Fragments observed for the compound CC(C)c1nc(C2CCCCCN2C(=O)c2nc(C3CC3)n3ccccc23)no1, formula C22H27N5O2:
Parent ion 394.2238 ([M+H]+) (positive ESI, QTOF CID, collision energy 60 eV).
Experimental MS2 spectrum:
78.034 12 C5H4N+
90.034 13
105.045 53 C6H5N2+
119.037 19
130.065 27
156.069 51 C10H8N2+
157.076 100 C10H9N2+
185.071 99 C11H9N2O+
